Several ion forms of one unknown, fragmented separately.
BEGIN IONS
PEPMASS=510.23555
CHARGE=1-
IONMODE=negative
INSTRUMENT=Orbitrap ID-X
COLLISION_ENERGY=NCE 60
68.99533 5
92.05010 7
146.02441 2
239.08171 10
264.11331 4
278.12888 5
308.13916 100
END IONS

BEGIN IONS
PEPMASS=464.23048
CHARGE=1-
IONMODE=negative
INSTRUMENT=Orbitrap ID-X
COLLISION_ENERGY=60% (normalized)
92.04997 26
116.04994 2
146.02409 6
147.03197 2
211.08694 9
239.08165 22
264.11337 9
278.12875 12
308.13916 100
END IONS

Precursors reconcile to 465.2373 from 510.23555 as [M+HCOO]-, 465.2378 from 464.23048 as [M-H]-.
formula	C25H31N5O4
fragments	from the [M-H]- precursor, 308.13916 C18H18N3O2-, 278.12875 C17H16N3O-, 264.11337 C16H14N3O-, 239.08165 C14H11N2O2-, 92.04997 C6H6N-
smiles	O=C(NCCN1CCOCC1)Nc1ccc(C(=O)C=Cc2cccc(N3CCOCC3)n2)cc1
